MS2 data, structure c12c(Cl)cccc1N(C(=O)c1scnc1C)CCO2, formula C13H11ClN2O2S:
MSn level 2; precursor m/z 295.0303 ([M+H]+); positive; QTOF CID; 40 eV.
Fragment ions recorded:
strong (>30%): 126.001 168.022
medium (5-30%): 70.996 98.007 99.014 100.022 104.051 133.053 140.027 142.006 154.006 155.028 266.999 295.031
weak (<5%): 105.058 132.045 196.017 203.028 206.001 239.004
Collision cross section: 165.6
